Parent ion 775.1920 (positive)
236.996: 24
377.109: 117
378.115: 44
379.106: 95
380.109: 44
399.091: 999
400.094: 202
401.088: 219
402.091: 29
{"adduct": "[2M+Na]+", "formula": "C19H21ClN2O2S", "rdbe": "10", "instrument": "Bruker timsTOF Pro 2", "collision_energy": "stepped 20/40/60 eV", "ccs": "273.2"}
